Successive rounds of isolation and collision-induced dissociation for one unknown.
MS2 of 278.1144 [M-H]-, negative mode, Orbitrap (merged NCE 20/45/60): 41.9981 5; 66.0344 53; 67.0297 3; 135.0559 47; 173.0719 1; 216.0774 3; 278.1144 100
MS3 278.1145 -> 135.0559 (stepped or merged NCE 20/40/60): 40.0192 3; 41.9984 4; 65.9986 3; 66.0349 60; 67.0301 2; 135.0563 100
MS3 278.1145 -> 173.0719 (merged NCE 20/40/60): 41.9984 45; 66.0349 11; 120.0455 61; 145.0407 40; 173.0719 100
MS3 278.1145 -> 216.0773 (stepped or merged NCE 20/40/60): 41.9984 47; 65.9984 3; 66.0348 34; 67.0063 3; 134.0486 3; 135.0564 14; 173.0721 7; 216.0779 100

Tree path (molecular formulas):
C13H16N3O4- -(C6H9NO3)-> C7H7N2O-
C13H16N3O4- -(C2H6O2)-> C11H10N3O2-
formula: C13H17N3O4
smiles: O=C(NCC1COCCO1)c1cc(=O)[nH]c(C2CC2)n1
